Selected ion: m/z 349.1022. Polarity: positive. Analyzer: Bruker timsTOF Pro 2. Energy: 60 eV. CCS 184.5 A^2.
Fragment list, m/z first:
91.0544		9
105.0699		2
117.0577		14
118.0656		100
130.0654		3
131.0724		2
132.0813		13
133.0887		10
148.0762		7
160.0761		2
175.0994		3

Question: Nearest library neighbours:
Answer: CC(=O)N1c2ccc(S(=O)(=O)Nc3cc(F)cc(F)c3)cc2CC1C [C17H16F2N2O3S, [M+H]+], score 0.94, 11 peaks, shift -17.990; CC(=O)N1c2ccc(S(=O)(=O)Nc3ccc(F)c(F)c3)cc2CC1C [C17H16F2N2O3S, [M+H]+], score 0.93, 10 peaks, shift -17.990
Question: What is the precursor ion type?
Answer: [M+H]+
Question: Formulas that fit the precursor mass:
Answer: C17H17FN2O3S (+1.5 ppm), C12H12N8O5 (+5.3 ppm), C15H16F4N2OS (+8.6 ppm), C13H19ClFN4O2P (+8.9 ppm); 109 CHNOPSFCl formulas within 10 ppm
Question: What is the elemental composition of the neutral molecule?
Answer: C17H17FN2O3S
Question: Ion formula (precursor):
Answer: C17H18FN2O3S+
Question: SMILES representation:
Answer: c1(S(=O)(=O)Nc2cccc(F)c2)ccc2c(c1)CC(C)N2C(C)=O
